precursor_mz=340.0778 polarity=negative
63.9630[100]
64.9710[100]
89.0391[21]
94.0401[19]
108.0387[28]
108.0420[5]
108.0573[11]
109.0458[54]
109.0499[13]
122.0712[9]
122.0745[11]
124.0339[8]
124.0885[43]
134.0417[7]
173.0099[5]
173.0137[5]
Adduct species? [M-H]-
Suggest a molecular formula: C14H16FN3O4S
Annotated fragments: 109.0458 C7H6F-; 64.9710 HO2S-; 63.9630 O2S-
What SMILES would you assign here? O=S(=O)(c1cc(F)c(C)c(C(=O)O)c1)N(CC)c1cnn(C)c1
Instrument: Bruker timsTOF Pro 2
CE: 60 eV
CCS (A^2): 170.8
